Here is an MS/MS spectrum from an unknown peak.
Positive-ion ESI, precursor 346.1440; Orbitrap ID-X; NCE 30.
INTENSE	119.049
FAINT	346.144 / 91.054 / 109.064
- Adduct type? [M+H]+
- Anyone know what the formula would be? C22H19NO3
- Annotated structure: Cc1cccc(C(=O)Nc2cccc(OC(=O)c3cccc(C)c3)c2)c1
